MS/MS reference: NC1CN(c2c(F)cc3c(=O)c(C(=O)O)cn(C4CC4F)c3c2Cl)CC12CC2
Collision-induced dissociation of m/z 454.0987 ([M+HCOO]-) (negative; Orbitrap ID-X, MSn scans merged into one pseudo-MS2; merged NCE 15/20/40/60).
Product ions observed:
- 44.9978 100
- 306.0803 22
- 344.0950 8
- 350.0688 8
- 408.0926 19
